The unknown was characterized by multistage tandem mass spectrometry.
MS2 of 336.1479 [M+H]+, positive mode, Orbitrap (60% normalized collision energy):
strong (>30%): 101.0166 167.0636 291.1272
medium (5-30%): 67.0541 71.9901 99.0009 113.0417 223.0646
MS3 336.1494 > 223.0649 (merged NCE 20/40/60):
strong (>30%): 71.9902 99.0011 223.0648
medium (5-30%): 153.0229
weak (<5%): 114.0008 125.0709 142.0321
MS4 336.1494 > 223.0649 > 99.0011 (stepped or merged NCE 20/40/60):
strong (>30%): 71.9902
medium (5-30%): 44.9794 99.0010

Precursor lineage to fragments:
C15H22N5O2S+ -(C6H11NO)-> C9H11N4OS+
Which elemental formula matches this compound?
C15H21N5O2S
In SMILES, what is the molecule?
NC(=O)C1(O)CCN(c2nn3cc(C4CCCC4)nc3s2)CC1
